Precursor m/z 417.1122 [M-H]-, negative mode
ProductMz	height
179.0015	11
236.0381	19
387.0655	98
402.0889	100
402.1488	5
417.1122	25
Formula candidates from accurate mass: C15H20ClF5N4O2 (0.0 ppm), C20H22N2O6S (-0.9 ppm), C16H15F5N6O2 (+4.3 ppm), C20H19FN2O7 (+4.4 ppm); 113 CHNOPSFCl formulas within 5 ppm. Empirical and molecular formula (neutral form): C20H22N2O6S. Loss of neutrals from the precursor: CH3 (a methyl radical) to 402.0889. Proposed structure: COc1cc(NS(=O)(=O)c2ccc(-c3c(C)noc3C)cc2)cc(OC)c1OC. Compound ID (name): 4-(3,5-DIMETHYL-1,2-OXAZOL-4-YL)-N-(3,4,5-TRIMETHOXYPHENYL)BENZENE-1-SULFONAMIDE. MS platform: Orbitrap ID-X. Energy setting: NCE 30.
